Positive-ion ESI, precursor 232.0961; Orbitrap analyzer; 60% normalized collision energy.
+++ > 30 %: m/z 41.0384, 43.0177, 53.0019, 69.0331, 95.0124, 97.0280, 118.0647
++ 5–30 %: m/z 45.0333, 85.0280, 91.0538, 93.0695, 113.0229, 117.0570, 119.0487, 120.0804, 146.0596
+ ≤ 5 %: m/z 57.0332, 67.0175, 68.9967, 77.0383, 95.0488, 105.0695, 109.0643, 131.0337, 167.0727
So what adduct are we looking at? [M+H]+. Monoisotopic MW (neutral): 231.0895. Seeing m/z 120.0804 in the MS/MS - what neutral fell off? C5H4O3. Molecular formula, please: C13H13NO3. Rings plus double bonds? 8. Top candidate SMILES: O=C(O)C1(C(=O)N2Cc3ccccc3C2)CC1.
